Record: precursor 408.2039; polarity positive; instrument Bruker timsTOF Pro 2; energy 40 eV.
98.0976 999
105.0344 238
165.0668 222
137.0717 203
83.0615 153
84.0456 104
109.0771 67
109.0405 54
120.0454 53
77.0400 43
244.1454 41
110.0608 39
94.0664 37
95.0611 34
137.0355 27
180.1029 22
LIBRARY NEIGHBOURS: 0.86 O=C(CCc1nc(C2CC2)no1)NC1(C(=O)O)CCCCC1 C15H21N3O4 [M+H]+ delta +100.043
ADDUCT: [M+H]+
NEUTRAL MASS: 407.1957
FORMULA: C22H25N5O3
FRAGMENTS: 165.0668 C8H9N2O2+, 137.0717 C7H9N2O+, 105.0344 C7H5O+, 98.0976 C6H12N+, 83.0615 C4H7N2+
SMILES: O=C(CCc1nc(C2CC2)no1)N1CCCCCC1c1noc(-c2ccccc2)n1
